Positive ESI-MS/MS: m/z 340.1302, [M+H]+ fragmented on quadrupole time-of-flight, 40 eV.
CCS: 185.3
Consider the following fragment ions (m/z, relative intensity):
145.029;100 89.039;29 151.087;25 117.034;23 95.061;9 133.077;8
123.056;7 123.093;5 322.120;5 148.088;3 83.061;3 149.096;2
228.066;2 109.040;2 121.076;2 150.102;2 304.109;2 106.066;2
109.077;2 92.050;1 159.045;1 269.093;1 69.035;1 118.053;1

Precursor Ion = C18H18N3O4+
Fragments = 322.120 C18H16N3O3+, 151.087 C8H11N2O+, 145.029 C9H5O2+, 133.077 C8H9N2+, 123.093 C7H11N2+, 123.056 C6H7N2O+, 117.034 C8H5O+, 95.061 C5H7N2+
Neutral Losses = H2O (water) to 322.120
Formula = C18H17N3O4
Rdbe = 12
Smiles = Cn1nccc1C1OCCC1NC(=O)c1cc2ccccc2c(=O)o1
Name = N-[(2S,3S)-2-(1-methyl-1H-pyrazol-5-yl)oxolan-3-yl]-1-oxo-1H-isochromene-3-carboxamide
